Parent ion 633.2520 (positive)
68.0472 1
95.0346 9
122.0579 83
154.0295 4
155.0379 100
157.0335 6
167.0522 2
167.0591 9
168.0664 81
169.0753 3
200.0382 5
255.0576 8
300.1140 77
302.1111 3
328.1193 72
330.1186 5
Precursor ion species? [2M+Na]+. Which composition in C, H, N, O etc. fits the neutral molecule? C14H19N5OS. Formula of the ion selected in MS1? C28H38N10NaO2S2+. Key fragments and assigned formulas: 154.0295 C5H9NNaOS+; 122.0579 C5H9NNaO+. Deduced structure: Cc1ccc(-n2nnnc2SC(C)C(=O)N(C)C)c(C)c1. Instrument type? Bruker timsTOF Pro 2. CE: 40 eV. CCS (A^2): 251.6.
